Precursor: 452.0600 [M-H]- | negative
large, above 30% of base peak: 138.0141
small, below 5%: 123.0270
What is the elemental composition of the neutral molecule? C21H18F3NO3S2
Neutral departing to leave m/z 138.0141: C14H11F3NO2S
What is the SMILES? Cc1cc(SCc2sc(-c3ccc(C(F)(F)F)cc3)nc2C)ccc1OCC(=O)O
Instrument: Orbitrap ID-X
Energy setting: NCE 30
